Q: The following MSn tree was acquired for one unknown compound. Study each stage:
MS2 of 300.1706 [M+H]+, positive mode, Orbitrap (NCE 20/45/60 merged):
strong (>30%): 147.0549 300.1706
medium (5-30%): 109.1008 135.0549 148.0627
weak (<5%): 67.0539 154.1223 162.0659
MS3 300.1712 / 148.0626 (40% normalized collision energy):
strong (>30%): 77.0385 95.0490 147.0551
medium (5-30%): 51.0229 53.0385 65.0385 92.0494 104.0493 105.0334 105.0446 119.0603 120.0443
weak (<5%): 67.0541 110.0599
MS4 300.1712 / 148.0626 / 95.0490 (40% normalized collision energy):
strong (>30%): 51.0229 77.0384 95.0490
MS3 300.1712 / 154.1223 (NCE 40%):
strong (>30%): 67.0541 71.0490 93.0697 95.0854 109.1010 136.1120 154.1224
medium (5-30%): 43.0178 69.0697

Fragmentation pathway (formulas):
C17H22N3O2+, minus C9H14NO gives C8H8N2O+
C17H22N3O2+, minus C8H6N2O gives C9H16NO+
{"formula": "C17H21N3O2", "name": "N-[(2-amino-1,3-benzoxazol-5-yl)methyl]-2-methylbicyclo[2.2.1]heptane-2-carboxamide", "smiles": "CC1(C(=O)NCc2ccc3oc(N)nc3c2)CC2CCC1C2"}
